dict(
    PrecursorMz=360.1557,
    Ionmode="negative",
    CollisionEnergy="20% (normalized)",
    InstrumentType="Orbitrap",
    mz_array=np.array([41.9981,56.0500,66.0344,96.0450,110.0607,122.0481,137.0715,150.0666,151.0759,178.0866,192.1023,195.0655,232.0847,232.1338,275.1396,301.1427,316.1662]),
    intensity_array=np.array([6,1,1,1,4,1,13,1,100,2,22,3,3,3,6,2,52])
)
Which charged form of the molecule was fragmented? [M-H]-
Which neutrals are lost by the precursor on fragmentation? CO2 (carbon dioxide) to 316.1662
Proposed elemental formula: C18H23N3O5
Canonical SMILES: O=C(O)C(c1cc(OC)cc(OC)c1)N1CCCC(c2nc(C)no2)C1
